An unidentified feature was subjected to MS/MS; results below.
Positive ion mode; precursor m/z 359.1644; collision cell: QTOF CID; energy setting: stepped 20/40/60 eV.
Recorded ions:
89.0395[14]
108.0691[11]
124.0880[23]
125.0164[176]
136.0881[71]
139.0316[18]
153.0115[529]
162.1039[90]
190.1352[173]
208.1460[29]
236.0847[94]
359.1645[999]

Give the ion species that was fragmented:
[M+H]+
How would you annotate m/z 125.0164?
C7H6Cl+
Assigned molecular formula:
C19H23ClN4O
Predicted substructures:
amide; aniline nitrogen; benzene ring; piperidine; pyrimidine; aryl chloride
Please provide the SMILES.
CCc1cc(N2CCCC(NC(=O)c3ccc(Cl)cc3C)C2)ncn1
Q: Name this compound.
4-chloro-N-[1-(6-ethylpyrimidin-4-yl)piperidin-3-yl]-2-methylbenzamide
